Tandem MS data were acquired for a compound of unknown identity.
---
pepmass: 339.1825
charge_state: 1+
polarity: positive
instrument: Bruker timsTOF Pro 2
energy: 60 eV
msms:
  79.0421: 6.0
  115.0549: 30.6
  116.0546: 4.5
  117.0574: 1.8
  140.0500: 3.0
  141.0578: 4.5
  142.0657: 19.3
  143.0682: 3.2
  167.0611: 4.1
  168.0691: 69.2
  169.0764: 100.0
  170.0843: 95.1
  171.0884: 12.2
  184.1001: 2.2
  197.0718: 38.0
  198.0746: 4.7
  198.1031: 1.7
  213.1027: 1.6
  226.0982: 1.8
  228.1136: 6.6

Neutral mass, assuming [M+H]+: 339.1825 - 1.0073 = 338.1752 Da.
Tolerance 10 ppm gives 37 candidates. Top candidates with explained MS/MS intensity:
C10H24FN8O2P +2.5 ppm, 92%
C19H22N4O2 +2.8 ppm, 97%
C12H19FN10O +7.4 ppm, 85%
Top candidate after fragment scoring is C19H22N4O2 at +2.8 ppm with RDBE 11.
Product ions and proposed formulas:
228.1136 C13H14N3O+, loss of C6H9NO
197.0718 C12H9N2O+, loss of C7H14N2O
170.0843 C11H10N2+, loss of C8H13N2O2
169.0764 C11H9N2+, loss of C8H14N2O2
168.0691 C11H8N2+, loss of C8H15N2O2
142.0657 C10H8N+, loss of C9H15N3O2
79.0421 C5H5N+, loss of C14H18N3O2
These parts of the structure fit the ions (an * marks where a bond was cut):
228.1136 *N(C)C(=O)c1ccc(Nc2ccncc2)cc1
197.0718 *C(=O)c1ccc(Nc2ccncc2)cc1
170.0843 *c1ccc(Nc2ccncc2)cc1
169.0764 *c1ccc(Nc2ccncc2)cc1
Our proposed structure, CN(CCN1CCCC1=O)C(=O)c1ccc(Nc2ccncc2)cc1, matches the formula C19H22N4O2.
Some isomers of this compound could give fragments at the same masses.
